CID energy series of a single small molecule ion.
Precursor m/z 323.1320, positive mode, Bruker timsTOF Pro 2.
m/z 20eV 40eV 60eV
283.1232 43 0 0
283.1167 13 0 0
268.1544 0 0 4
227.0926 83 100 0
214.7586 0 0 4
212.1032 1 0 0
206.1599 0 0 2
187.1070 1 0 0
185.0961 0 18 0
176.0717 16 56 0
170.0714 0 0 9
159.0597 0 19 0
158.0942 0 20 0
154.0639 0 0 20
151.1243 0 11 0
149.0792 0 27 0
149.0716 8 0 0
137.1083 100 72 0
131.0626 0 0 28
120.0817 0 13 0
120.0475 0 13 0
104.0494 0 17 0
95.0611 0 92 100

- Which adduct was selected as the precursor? [M+H]+
- Formula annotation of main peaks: 283.1167 C15H15N4O2+, 227.0926 C12H11N4O+, 176.0717 C10H10NO2+, 104.0494 C7H6N+
- Formula: C15H16F2N4O2
- Elucidated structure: CCC(=O)Nc1cccc(C(=O)Nc2c(C(F)F)n[nH]c2C)c1
